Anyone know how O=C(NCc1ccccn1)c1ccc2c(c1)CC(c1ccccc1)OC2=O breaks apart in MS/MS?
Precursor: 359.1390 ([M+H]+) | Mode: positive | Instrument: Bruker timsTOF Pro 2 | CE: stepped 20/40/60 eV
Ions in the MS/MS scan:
89.039   11 [C7H5+]
92.050   29 [C6H6N+]
152.063   13
165.071   10 [C13H9+]
167.086   13 [C13H11+]
177.071   23 [C14H9+]
178.078   68 [C14H10+]
205.066   15 [C15H9O+]
223.076   13 [C15H11O2+]
251.071   95 [C16H11O3+]
341.128   25 [C22H17N2O2+]
359.139   100 [C22H19N2O3+]
